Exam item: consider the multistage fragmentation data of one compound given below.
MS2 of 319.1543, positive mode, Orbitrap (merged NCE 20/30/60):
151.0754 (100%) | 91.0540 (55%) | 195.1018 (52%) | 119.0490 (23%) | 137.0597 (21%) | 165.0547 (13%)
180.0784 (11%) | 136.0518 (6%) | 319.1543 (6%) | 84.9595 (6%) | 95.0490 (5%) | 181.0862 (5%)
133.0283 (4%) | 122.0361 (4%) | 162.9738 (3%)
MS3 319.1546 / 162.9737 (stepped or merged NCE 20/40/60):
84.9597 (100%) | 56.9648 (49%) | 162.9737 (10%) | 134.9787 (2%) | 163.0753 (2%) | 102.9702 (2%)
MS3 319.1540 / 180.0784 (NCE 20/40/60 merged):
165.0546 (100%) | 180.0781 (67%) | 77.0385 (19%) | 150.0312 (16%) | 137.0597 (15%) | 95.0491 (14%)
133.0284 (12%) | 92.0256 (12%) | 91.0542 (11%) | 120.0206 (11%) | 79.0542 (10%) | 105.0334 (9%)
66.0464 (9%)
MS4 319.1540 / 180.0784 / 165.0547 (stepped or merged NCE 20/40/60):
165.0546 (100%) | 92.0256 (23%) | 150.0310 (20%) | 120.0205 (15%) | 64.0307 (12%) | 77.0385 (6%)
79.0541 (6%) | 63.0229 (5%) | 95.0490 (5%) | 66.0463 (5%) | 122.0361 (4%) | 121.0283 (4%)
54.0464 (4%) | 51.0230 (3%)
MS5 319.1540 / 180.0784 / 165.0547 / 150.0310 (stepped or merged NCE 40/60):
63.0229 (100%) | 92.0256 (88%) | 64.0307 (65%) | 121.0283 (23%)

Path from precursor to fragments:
C18H23O5+, minus C8H11O2 gives C10H12O3+, minus CH3 gives C9H9O3+, minus CH3 gives C8H6O3+
Which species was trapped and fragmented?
[M+H]+
Molecular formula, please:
C18H22O5
NP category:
Shikimates and Phenylpropanoids / Stilbenoids / Monomeric stilbenes
2D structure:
COc1ccc(CCc2cc(OC)c(OC)c(OC)c2)cc1O
What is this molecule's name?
Erianin
